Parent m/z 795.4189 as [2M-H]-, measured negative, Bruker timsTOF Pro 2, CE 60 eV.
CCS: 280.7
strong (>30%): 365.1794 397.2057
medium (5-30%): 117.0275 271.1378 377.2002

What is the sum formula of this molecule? C19H28F2N4O3
What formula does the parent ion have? C38H55F4N8O6-
Which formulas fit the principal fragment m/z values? 397.2057 C19H27F2N4O3-; 365.1794 C18H23F2N4O2-; 271.1378 C12H17F2N4O-; 117.0275 C4H3F2N2-
Putative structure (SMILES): CCC1CN(C(=O)CC2(OC)CCC2)CCC1NC(=O)c1cc(C(F)F)[nH]n1
Which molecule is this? 5-(difluoromethyl)-N-{3-ethyl-1-[2-(1-methoxycyclobutyl)acetyl]piperidin-4-yl}-1H-pyrazole-3-carboxamide
